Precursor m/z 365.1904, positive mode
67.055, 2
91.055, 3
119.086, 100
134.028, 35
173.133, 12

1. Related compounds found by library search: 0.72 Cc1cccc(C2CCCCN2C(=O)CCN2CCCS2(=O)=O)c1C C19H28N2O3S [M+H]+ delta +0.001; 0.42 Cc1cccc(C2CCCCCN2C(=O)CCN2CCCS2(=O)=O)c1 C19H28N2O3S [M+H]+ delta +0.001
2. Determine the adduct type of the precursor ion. [M+H]+
3. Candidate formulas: C17H33O4PS (-1.6 ppm), C19H28N2O3S (+2.9 ppm), C17H25FN6S (-3.9 ppm), C11H24F4N6O3 (-4.1 ppm), C16H32N2O3S2 (-6.3 ppm); 55 CHNOPSFCl formulas within 10 ppm
4. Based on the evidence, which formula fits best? C19H28N2O3S
5. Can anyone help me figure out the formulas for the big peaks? 173.133 C13H17+, 134.028 C4H8NO2S+, 119.086 C9H11+
6. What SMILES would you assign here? Cc1ccc(C2(CNC(=O)CCN3CCCS3(=O)=O)CCC2)cc1C
7. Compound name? N-{[1-(3,4-dimethylphenyl)cyclobutyl]methyl}-3-(1,1-dioxo-1lambda6,2-thiazolidin-2-yl)propanamide
8. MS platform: Bruker timsTOF Pro 2
9. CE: 40 eV
10. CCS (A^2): 188.4
